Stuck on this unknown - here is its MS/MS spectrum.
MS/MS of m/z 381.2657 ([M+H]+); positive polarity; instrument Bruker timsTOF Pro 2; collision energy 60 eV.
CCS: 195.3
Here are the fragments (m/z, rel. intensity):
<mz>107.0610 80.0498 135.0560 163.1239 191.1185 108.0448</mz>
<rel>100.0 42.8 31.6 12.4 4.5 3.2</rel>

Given [M+H]+, one obtains M = 381.2657 - 1.0073 = 380.2584 Da.
Against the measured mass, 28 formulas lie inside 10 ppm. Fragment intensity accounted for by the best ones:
C20H33FN4O2 -0.9 ppm, 100%
C23H32N4O +2.1 ppm, 100%
C21H37N2O2P -2.2 ppm, 100%
C22H37ClN2O -2.7 ppm, 100%
Equal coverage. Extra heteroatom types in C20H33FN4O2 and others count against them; C23H32N4O stands (+2.1 ppm, RDBE 10).
Working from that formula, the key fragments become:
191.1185 C11H15N2O+, loss of C12H18N2
163.1239 C10H15N2+, loss of C13H18N2O
135.0560 C7H7N2O+, loss of C16H26N2
108.0448 C6H6NO+, loss of C17H27N3
107.0610 C6H7N2+, loss of C17H26N2O
80.0498 C5H6N+, loss of C18H27N3O
These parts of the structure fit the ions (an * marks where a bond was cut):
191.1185 *C(=O)c1cnn(CC(C)C)c1C1CC1
163.1239 *c1cnn(CC(C)C)c1C1CC1
135.0560 *C(=O)c1cnn(*)c1C1CC1
107.0610 *c1cnn(*)c1C1CC1
Answer: C23H32N4O, CC(C)Cn1ncc(C(=O)N2CCCN(Cc3ccccc3)CC2)c1C1CC1
